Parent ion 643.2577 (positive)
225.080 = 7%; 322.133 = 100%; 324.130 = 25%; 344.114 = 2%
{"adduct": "[2M+H]+", "neutral_mass": "321.1244", "formula": "C16H20ClN3O2", "precursor_ion": "C32H41Cl2N6O4+", "instrument": "Bruker timsTOF Pro 2", "collision_energy": "20 eV", "ccs": "235.8"}
